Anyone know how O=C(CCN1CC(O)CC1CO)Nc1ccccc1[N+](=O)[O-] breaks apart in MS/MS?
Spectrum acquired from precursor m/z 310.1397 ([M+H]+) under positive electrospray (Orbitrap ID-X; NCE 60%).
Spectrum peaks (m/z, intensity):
BEGIN PEAKS
130.0859 1.000 (C6H12NO2+)
56.0492 0.194 (C3H6N+)
44.0493 0.169 (C2H6N+)
83.0488 0.069 (C5H7O+)
55.0540 0.048 (C4H7+)
84.0804 0.041 (C5H10N+)
42.0337 0.036 (C2H4N+)
82.0648 0.030 (C5H8N+)
END PEAKS
